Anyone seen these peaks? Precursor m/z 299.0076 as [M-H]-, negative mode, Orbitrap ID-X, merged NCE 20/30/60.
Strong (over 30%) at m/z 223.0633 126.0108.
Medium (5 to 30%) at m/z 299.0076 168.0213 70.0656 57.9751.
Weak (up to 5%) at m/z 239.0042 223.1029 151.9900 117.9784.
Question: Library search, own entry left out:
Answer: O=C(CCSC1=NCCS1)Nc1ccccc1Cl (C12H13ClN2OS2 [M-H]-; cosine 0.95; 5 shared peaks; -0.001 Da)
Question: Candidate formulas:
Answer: C10H9N2O7P (+0.5 ppm), C8H13Cl2F3O4 (+1.9 ppm), C12H13ClN2OS2 (-3.0 ppm); 41 CHNOPSFCl formulas within 5 ppm
Question: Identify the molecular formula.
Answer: C12H13ClN2OS2
Question: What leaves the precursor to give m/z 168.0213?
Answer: C4H5NS2
Question: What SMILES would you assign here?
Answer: O=C(CCSC1=NCCS1)Nc1ccc(Cl)cc1
